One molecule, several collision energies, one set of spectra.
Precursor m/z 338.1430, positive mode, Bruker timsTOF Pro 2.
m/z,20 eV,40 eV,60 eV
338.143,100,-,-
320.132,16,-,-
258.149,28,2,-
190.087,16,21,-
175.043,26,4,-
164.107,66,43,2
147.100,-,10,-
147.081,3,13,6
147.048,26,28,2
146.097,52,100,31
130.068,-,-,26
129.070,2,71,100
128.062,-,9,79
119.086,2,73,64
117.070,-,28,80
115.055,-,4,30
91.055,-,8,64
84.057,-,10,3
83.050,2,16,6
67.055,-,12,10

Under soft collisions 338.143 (C17H24NO4S+) leads; under hard collisions 129.070 (C10H9+) leads.
{"adduct": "[M+H]+", "fragments": "320.132 C17H22NO3S+, 258.149 C16H20NO2+, 190.087 C11H12NO2+, 175.043 C7H11O3S+, 164.107 C10H14NO+, 147.081 C10H11O+, 147.048 C6H11O2S+, 146.097 C10H12N+", "formula": "C17H23NO4S", "smiles": "CS(=O)(=O)CC1(CC(=O)N2CCc3ccccc3C2CO)CC1"}
